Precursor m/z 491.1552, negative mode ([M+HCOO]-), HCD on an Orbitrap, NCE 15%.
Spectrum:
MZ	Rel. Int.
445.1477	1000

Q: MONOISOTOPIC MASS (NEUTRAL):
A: 446.1566
Q: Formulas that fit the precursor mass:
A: C22H21F3N4O3 (+0.9 ppm), C25H23FN4OS (-1.5 ppm), C16H23FN6O8 (+1.9 ppm), C12H29Cl2N10O2P (-4.4 ppm); 123 CHNOPSFCl formulas within 5 ppm
Q: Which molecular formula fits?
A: C22H21F3N4O3
Q: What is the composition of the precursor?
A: C23H22F3N4O5-
Q: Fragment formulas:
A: 445.1477 C22H20F3N4O3-
Q: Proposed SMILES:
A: c1coc(CNC(=O)c2cc(C3CCN(C(=O)c4cccc(C(F)(F)F)c4)CC3)[nH]n2)c1
